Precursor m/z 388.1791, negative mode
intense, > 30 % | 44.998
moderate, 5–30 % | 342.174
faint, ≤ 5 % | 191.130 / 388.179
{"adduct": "[M+HCOO]-", "formula": "C18H22FN5O", "fragments": "342.174 C18H21FN5O-", "smiles": "Cc1ccc(N2CCCC(NC(=O)NCc3cccc(F)c3)C2)nn1", "instrument": "Orbitrap ID-X, MSn scans merged into one pseudo-MS2", "collision_energy": "merged NCE 15/20/40/60"}
